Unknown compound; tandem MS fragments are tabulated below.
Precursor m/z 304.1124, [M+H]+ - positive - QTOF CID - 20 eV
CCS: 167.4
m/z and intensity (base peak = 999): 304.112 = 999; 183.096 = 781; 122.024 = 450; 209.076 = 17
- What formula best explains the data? C15H17N3O2S
- Enter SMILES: Cc1csc(C2CCN(C(=O)c3ccc(O)nc3)CC2)n1
